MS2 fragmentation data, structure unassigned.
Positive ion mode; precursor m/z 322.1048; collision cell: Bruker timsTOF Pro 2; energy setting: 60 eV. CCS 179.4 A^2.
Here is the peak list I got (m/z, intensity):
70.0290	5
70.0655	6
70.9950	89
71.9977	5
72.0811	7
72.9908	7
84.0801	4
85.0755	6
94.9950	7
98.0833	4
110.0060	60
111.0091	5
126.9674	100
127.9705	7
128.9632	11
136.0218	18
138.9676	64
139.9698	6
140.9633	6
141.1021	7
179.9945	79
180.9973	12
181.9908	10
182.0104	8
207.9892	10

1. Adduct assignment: [M+H]+
2. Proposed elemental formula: C15H19N3OS2
3. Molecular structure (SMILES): Cc1nc(-c2ccsc2)sc1C(=O)N1CCN(C)CC1C
